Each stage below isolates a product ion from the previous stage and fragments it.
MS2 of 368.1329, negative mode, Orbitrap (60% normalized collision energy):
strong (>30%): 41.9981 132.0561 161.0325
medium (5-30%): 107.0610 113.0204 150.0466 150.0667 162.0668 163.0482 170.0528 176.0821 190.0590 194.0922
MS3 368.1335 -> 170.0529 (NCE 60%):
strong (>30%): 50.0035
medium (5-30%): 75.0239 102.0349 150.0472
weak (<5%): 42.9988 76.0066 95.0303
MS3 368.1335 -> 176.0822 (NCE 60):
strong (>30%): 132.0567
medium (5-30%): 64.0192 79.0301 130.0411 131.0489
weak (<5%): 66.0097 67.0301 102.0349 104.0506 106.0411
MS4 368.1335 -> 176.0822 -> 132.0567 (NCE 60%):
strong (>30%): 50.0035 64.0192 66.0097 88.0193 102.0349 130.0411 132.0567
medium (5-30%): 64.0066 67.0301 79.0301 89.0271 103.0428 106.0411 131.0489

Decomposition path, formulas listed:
C16H17F3N5O2- -(C9H11FN2O2)-> C7H6F2N3-
C16H17F3N5O2- -(C7H7F3N2O)-> C9H10N3O- -(C2H4O)-> C7H6N3-
Adduct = [M-H]-
Formula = C16H18F3N5O2
Smiles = C1Cc2[nH]nc(C(F)(F)F)c2CN1C(=O)c1n[nH]c2c1CC(C)OC2C
